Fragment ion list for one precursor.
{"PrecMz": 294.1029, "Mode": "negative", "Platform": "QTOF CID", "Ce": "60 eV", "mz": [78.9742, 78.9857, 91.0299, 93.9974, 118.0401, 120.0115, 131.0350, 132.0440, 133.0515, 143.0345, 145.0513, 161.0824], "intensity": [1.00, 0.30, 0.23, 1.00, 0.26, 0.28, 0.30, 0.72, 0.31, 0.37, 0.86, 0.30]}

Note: [M-H]- assumed; M = 294.1029 + 1.0073 = 295.1102 Da.
Note: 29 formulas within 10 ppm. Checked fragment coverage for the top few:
C12H17N5O2S -0.4 ppm, 100%
C10H19FN3O4P +1.5 ppm, 83%
C11H21NO6S +4.1 ppm, 80%
C13H18N3O3P +5.4 ppm, 95%
Peak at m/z 78.9857: consistent with CH3O2S- from C12H17N5O2S, impossible for C13H18N3O3P.
We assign C12H17N5O2S, which fits the MS/MS peaks best (-0.4 ppm; RDBE = 7).
Candidate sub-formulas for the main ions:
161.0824 C8H9N4-, loss of C4H7NO2S
145.0513 C7H5N4-, loss of C5H11NO2S
143.0345 C7H3N4-, loss of C5H13NO2S
133.0515 C6H5N4-, loss of C6H11NO2S
93.9974 CH4NO2S-, loss of C11H12N4
78.9857 CH3O2S-, loss of C11H13N5
78.9742 HNO2S-, loss of C12H15N4
Fragmentation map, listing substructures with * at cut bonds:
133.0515 *N(*)c1ncnc2[nH]ccc12
93.9974 *NS(C)(=O)=O
78.9857 *S(C)(=O)=O
78.9742 *NS(*)(=O)=O
The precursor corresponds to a C12H17N5O2S species with structure C1CC(NS(C)(=O)=O)CCN1c1ncnc2[nH]ccc12.
